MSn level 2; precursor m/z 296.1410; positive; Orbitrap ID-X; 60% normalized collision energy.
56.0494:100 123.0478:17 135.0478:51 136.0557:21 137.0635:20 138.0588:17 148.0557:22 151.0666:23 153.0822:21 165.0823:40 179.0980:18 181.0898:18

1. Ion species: [M+H]+
2. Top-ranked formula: C14H18FN3O3
3. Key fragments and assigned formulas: 165.0823 C9H10FN2+, 135.0478 C8H6FN+, 56.0494 C3H6N+
4. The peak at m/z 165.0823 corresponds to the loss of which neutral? C5H9NO3
5. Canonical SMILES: NCC1CN(c2ccc(N3CCOCC3)c(F)c2)C(=O)O1
